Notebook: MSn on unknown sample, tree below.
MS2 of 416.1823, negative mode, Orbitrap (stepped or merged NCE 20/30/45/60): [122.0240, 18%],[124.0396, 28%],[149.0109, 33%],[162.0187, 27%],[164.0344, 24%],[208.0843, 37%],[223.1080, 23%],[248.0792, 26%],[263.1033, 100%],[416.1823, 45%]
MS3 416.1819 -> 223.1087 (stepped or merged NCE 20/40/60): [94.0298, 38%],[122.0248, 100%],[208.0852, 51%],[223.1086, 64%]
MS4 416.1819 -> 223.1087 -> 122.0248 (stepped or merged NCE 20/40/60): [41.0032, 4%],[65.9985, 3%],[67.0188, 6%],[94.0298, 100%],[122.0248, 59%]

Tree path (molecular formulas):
C21H26N3O6- -(C10H11NO3)-> C11H15N2O3- -(C5H11NO)-> C6H4NO2-
Q: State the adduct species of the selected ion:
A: [M-H]-
Q: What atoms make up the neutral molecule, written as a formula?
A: C21H27N3O6
Q: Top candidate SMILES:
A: COc1ccc(NC(=O)Cn2cc(OC)c(=O)cc2CN2CCOCC2)cc1OC
